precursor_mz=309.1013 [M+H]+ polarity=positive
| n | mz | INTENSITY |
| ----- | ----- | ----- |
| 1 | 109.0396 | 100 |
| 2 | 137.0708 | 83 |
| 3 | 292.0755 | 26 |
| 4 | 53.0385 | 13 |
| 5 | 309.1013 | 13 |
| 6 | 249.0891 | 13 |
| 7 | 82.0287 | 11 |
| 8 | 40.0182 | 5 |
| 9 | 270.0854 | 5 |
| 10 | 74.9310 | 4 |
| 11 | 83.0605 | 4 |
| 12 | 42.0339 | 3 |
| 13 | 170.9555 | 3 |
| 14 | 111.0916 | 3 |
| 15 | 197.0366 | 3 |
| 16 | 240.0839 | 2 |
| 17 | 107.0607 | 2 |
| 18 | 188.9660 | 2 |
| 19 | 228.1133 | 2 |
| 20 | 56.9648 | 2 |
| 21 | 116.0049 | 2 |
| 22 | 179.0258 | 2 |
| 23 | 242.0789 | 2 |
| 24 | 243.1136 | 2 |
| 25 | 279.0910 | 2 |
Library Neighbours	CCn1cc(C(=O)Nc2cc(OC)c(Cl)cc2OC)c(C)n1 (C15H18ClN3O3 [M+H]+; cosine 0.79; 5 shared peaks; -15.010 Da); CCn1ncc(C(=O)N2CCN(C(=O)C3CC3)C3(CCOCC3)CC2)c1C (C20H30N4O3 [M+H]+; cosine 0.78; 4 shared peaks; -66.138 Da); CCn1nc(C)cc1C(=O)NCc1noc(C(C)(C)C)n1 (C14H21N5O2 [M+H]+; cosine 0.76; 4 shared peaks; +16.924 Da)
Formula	C13H16N4O3S
Fragments	292.0755 C13H14N3O3S+, 137.0708 C7H9N2O+, 109.0396 C5H5N2O+
Smiles	CCn1ncc(C(=O)Nc2ccc(S(N)(=O)=O)cc2)c1C
Instrument	Orbitrap ID-X, MSn scans merged into one pseudo-MS2
Collision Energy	NCE 20/30/40/60 merged
